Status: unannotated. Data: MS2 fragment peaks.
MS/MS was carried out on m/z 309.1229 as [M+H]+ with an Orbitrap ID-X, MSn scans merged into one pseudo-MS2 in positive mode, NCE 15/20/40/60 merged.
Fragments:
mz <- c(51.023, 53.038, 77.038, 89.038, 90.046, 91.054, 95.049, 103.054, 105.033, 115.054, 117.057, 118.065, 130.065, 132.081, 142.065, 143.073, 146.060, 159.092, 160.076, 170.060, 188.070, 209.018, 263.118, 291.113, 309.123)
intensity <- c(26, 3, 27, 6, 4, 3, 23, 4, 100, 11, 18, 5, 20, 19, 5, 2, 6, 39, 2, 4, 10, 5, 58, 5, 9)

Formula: C18H16N2O3
Name: N-benzoyltryptophan
Smiles: O=C(NC(Cc1c[nH]c2ccccc12)C(=O)O)c1ccccc1
